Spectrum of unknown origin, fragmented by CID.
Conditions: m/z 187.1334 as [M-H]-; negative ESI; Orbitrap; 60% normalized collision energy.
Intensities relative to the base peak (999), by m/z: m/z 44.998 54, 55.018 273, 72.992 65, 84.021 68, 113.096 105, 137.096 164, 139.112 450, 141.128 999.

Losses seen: CH2O2 (formic acid (or H2O + CO)) to 141.128
Proposed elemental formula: C10H20O3
Proper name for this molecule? hydroxydecanoic acid
Inferred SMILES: C(O)(CCCCCCCC)C(=O)O
